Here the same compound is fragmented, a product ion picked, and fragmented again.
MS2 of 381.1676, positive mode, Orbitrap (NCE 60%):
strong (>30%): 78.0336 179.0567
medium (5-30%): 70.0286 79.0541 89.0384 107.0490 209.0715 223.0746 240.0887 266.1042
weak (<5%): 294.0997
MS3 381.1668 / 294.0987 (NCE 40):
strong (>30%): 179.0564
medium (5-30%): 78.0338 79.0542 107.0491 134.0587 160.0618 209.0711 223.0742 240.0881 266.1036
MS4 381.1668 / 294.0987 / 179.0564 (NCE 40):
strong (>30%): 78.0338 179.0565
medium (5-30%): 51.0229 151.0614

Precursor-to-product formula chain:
C19H21N6O3+, minus C4H9NO gives C15H12N5O2+
1. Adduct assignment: [M+H]+
2. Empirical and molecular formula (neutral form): C19H20N6O3
3. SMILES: Cc1ccc(NC(=O)c2ccnc3c2nnn3C)cc1C(=O)N1CCOCC1
